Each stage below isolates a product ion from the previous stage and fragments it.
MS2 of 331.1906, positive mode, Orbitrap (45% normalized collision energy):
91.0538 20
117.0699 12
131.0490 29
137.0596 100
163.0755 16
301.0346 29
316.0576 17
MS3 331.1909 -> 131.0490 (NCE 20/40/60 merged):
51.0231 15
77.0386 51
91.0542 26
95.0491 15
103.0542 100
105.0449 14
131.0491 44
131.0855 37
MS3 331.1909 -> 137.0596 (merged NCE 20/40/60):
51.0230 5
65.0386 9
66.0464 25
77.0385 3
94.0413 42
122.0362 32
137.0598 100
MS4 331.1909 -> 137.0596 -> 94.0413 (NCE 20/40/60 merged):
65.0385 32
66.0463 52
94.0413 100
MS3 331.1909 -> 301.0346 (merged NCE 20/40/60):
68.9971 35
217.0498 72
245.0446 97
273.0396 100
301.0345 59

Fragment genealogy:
C20H27O4+ -(C11H20O3)-> C9H7O+
C20H27O4+ -(C12H18O2)-> C8H9O2+ -(C2H3O)-> C6H6O+
Which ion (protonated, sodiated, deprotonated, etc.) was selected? [M+H]+
State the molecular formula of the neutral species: C20H26O4
What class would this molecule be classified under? Phenylpropanoids and polyketides > Diarylheptanoids > Linear diarylheptanoids
Inferred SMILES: C(O)(CCc1ccccc1)CC(O)CCc1ccc(O)c(OC)c1
What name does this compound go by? 1-(4-hydroxy-3-methoxyphenyl)-7-phenylheptane-3,5-diol
Which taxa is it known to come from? Alpinia officinarum
